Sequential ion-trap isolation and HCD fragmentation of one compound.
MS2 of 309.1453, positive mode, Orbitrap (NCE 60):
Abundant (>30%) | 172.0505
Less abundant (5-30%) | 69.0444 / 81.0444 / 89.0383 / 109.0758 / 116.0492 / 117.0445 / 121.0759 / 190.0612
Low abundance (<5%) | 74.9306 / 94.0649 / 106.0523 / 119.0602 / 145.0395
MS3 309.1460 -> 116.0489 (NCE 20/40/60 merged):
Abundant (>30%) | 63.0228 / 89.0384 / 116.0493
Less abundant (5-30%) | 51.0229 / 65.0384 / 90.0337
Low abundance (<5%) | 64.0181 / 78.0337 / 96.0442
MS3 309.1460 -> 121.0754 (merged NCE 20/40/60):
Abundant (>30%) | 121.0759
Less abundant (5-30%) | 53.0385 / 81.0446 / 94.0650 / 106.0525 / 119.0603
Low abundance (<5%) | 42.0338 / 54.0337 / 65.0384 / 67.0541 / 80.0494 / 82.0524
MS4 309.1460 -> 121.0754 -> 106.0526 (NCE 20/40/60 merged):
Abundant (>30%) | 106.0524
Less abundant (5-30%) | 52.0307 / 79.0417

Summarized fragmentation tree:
C16H17N6O+ -(C9H8N4O)-> C7H9N2+ -(CH3)-> C6H6N2+
Ion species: [M+H]+
Molecular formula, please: C16H16N6O
Candidate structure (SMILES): O=C(c1cnn(-c2ccccc2)n1)N1CC(Cn2ccnc2)C1
